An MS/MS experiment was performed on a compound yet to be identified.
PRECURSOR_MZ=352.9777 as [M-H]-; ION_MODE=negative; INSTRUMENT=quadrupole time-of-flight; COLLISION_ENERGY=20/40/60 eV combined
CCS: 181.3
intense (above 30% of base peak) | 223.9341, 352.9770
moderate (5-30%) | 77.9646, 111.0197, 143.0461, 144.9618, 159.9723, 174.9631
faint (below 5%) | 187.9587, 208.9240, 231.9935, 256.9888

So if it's [M-H]-, the molecule itself is 352.9777 + 1.0073 = 353.9850 Da.
Elemental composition C11H12Cl2N2O5S (+1.6 ppm, RDBE 6), picked from 143 formulas within 10 ppm.
Reading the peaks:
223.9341 C6H4Cl2NO2S-, loss of C5H7NO3
174.9631 C6H4ClO2S-, loss of C5H7ClN2O3
144.9618 C6H3Cl2-, loss of C5H8N2O5S
111.0197 C4H3N2O2-, loss of C7H8Cl2O3S
77.9646 NO2S-, loss of C11H11Cl2NO3
Structural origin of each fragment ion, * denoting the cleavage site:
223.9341 *NS(=O)(=O)c1cccc(Cl)c1Cl
144.9618 *c1cccc(Cl)c1Cl
111.0197 *NCC(=O)NCC(*)=O
77.9646 *NS(*)(=O)=O
The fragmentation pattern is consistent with COC(=O)CNC(=O)CNS(=O)(=O)c1cccc(Cl)c1Cl, formula C11H12Cl2N2O5S.
